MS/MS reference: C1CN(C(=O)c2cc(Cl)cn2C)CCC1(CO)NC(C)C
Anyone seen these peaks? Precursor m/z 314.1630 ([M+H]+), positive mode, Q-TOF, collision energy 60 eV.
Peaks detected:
78.035 Th, 15; 87.001 Th, 24; 96.082 Th, 4; 114.011 Th, 39; 128.027 Th, 2; 142.006 Th, 100
CCS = 172.8
